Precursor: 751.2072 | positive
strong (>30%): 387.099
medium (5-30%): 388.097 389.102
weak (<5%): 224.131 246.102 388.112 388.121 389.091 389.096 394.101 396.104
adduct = [2M+Na]+
formula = C17H20N2O5S
instrument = Bruker timsTOF Pro 2
collision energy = 40 eV
ccs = 265.1
